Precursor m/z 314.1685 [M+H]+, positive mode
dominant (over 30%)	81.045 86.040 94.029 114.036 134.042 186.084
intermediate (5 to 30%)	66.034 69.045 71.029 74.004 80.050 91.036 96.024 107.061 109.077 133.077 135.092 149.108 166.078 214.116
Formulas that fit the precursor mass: C8H21F2N9S (+1.1 ppm), C15H21F2N3O2 (+3.3 ppm), C9H24ClN7O3 (-5.4 ppm), C12H28ClN3O2S (+6.9 ppm); 27 CHNOPSFCl formulas within 10 ppm
What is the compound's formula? C15H21F2N3O2
What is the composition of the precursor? C15H22F2N3O2+
Assign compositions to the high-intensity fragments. 134.042 C5H6F2NO+; 94.029 C5H4NO+; 86.040 C4H5FN+
What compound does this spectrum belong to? rac-4-[(2R,3R)-3-(3,3-difluoropyrrolidine-1-carbonyl)oxan-2-yl]-1-ethyl-1H-pyrazole
Propose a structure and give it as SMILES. CCn1cc(C2OCCCC2C(=O)N2CCC(F)(F)C2)cn1
Which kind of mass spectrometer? Bruker timsTOF Pro 2
Collision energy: 60 eV
Collision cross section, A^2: 172.4
